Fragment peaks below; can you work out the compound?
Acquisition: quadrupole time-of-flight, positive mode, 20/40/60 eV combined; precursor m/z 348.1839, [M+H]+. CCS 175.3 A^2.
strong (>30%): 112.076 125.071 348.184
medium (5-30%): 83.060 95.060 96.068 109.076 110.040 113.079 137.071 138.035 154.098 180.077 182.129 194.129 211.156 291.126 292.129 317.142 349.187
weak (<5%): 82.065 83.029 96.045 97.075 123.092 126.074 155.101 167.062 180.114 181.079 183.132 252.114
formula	C17H22FN5O2
smiles	CN1CCOC(CNC(=O)Cc2ncccc2F)C1c1cncn1C
